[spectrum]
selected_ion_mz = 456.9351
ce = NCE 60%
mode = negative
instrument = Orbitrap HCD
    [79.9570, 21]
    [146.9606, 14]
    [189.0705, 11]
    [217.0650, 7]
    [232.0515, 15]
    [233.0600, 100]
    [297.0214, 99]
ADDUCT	[M-H]-
FORMULA	C16H10O10S3
FRAGMENTS	297.0214 C16H9O4S-; 79.9570 O3S-
CLASS	Benzenoids / Pyrenes
NAME	8-Hydroxypyrene-1,3,6-trisulfonic acid
SMILES	O=S(=O)(O)c1cc(O)c2ccc3c(S(=O)(=O)O)cc(S(=O)(=O)O)c4ccc1c2c34
